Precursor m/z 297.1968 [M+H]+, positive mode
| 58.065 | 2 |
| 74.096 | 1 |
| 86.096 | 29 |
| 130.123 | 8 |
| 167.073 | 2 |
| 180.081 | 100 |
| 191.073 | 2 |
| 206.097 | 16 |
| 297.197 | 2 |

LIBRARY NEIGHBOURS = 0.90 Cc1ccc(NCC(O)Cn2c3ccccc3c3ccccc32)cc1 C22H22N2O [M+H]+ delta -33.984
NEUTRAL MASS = 296.1889
CANDIDATE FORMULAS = C16H25FN2O2 (-1.6 ppm), C19H24N2O (+2.2 ppm), C18H29ClO (-3.9 ppm); 8 CHNOPSFCl formulas within 5 ppm
FORMULA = C19H24N2O
PRECURSOR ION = C19H25N2O+
FRAGMENTS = 206.097 C15H12N+, 180.081 C13H10N+, 86.096 C5H12N+
GROUPS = alcohol; tertiary amine; benzene ring; indole
SMILES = c1ccc2c(c1)c1ccccc1n2CC(O)CN(CC)CC
INSTRUMENT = Orbitrap ID-X
COLLISION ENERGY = NCE 45%
